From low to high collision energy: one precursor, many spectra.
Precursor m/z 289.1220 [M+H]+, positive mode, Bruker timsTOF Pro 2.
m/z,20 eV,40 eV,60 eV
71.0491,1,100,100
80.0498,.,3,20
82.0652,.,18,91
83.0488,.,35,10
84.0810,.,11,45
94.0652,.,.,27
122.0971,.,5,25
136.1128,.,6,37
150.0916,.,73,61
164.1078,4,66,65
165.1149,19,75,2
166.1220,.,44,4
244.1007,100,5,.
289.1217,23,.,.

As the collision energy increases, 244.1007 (C11H18NO3S+) gives way to 71.0491 (C4H7O+) as the dominant ion.
From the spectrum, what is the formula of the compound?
C12H20N2O4S
Elucidated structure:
CC1(C(N)=O)CCN(C(=O)C2(S(C)(=O)=O)CCC2)C1
